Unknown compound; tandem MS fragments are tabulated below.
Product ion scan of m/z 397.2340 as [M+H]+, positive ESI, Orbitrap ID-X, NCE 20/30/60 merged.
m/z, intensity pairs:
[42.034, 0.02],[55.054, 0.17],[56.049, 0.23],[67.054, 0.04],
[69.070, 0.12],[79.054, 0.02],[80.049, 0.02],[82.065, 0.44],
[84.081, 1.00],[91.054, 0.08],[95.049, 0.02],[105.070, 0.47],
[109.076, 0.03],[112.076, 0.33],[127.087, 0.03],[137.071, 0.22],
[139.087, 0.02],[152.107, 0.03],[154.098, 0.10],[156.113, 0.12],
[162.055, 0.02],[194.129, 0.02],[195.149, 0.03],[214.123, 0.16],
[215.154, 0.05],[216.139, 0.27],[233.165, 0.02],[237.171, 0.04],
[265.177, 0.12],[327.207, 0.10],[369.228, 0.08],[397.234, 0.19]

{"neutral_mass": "396.2274", "precursor_ion": "C21H29N6O2+", "fragments": "105.070 C8H9+; 84.081 C5H10N+; 82.065 C5H8N+", "diagnostic_ions": "84.081 = tetrahydropyridinium (piperidine type)", "formula": "C21H28N6O2", "rdbe": "11", "groups": "amide, benzene ring, piperidine", "smiles": "C1(NC(=O)C2CCc3nnnn3CC2)CCN(C(=O)CCc2ccccc2)CC1"}
